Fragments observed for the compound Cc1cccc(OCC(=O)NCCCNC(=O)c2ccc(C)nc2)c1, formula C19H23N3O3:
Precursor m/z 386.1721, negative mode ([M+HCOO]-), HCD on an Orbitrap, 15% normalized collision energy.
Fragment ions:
INTENSE:
340.1656 [C19H22N3O3-]
MODERATE:
44.9977 282.1602 [C17H20N3O-]
